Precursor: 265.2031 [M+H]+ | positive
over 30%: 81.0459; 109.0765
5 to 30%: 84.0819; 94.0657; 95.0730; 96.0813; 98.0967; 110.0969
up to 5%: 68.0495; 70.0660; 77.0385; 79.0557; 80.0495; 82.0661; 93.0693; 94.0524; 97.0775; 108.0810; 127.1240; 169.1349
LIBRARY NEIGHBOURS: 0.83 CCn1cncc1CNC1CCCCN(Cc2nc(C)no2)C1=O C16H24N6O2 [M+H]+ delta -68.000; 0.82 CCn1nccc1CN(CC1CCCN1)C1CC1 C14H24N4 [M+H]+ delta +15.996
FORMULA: C14H24N4O
FRAGMENTS: 110.0969 C7H12N+; 109.0765 C6H9N2+; 98.0967 C6H12N+; 96.0813 C6H10N+; 95.0730 C6H9N+; 94.0657 C6H8N+; 84.0819 C5H10N+; 81.0459 C4H5N2+
DIAGNOSTIC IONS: 84.0819 = tetrahydropyridinium (piperidine type)
RDBE: 5
GROUPS: amide, tertiary amine, piperidine, imidazole
SMILES: CCn1ccnc1CN1CCCC(CNC(C)=O)C1
INSTRUMENT: Bruker timsTOF Pro 2
COLLISION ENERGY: 60 eV
